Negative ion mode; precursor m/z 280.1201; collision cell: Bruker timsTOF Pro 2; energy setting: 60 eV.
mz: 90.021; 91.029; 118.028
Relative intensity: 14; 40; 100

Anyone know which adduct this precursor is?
[M-H]-
Determine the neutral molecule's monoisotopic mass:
281.1277
Proposed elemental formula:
C15H15N5O
Structure, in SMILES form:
N(C(=O)c1cnc2[nH]nnc2c1)c1c(C)cc(C)cc1C
